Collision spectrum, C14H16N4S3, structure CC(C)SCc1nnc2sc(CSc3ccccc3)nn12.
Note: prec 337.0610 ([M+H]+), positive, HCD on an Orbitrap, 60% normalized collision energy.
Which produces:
peakList:
  - moz: 44.979
    rel: 3
  - moz: 56.979
    rel: 8
  - moz: 83.990
    rel: 100
  - moz: 109.010
    rel: 2
  - moz: 114.012
    rel: 7
  - moz: 123.026
    rel: 5
  - moz: 127.020
    rel: 4
  - moz: 145.984
    rel: 5
  - moz: 152.015
    rel: 3
  - moz: 154.030
    rel: 3
